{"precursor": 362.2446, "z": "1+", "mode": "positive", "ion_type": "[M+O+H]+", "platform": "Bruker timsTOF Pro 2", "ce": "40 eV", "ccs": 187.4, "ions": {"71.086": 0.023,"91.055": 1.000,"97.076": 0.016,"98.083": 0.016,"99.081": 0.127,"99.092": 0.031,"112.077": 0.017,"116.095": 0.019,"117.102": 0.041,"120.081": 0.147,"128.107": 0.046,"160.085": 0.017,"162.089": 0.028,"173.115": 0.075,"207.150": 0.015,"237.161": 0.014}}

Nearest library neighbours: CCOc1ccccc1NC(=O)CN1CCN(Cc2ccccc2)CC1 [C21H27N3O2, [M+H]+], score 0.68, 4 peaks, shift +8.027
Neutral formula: C20H31N3O2
Precursor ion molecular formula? C20H32N3O3+
Q: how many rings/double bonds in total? 7
Propose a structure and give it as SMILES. CC(C)(C)CC(=O)NCC(=O)N1CCCN(Cc2ccccc2)CC1
